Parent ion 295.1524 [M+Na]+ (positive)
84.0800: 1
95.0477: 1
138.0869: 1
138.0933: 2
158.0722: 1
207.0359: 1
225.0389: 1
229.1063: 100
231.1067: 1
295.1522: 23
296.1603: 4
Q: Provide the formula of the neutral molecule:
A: C15H20N4O
Q: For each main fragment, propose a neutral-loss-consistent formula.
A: 229.1063 C10H14N4NaO+
Q: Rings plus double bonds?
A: 8
Q: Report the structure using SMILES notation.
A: O=C(C1CC2C=CC1C2)N1CCCC1Cn1ccnn1
Q: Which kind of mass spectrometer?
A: Bruker timsTOF Pro 2
Q: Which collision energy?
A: 20/40/60 eV combined
Q: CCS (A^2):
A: 165.8
